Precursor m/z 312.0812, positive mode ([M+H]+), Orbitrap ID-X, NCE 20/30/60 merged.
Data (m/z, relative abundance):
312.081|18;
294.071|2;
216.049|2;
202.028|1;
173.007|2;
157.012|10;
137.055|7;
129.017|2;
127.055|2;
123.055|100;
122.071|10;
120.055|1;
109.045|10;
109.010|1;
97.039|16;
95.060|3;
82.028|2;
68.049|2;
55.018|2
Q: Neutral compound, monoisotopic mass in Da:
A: 311.0740
Q: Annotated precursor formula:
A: C13H15FN3O3S+
Q: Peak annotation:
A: 157.012 C7H6FOS+; 123.055 C6H7N2O+; 122.071 C6H8N3+; 109.045 C7H6F+; 97.039 C4H5N2O+
Q: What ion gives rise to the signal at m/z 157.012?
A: C7H6FOS+
Q: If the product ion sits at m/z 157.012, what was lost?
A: C6H9N3O2
Q: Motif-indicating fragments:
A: 109.045 = fluorobenzyl
Q: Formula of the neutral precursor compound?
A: C13H14FN3O3S
Q: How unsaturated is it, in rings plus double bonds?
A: 8
Q: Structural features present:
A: sulfonamide, benzene ring, aryl fluoride
Q: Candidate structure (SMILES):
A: Cc1cc(S(=O)(=O)NCCn2ncccc2=O)ccc1F
